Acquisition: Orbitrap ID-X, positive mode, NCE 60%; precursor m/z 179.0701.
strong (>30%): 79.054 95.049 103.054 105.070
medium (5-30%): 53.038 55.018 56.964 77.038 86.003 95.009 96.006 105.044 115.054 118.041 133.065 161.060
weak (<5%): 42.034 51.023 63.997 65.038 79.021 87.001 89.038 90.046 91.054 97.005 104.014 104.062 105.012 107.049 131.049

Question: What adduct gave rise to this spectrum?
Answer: [M+H]+
Question: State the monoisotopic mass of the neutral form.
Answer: 178.0630
Question: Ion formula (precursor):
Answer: C10H11O3+
Question: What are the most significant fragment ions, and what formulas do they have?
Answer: 105.070 C8H9+; 103.054 C8H7+; 79.054 C6H7+
Question: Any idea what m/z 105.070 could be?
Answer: C8H9+
Question: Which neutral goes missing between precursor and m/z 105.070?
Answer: C2H2O3
Question: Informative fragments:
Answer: 91.054 = benzyl/tropylium, 77.038 = phenyl
Question: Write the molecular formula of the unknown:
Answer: C10H10O3
Question: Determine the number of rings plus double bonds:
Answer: 6
Question: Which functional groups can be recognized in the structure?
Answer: carboxylic acid; benzene ring
Question: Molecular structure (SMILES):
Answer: Cc1cc2c(c(C(=O)O)c1)OCC2
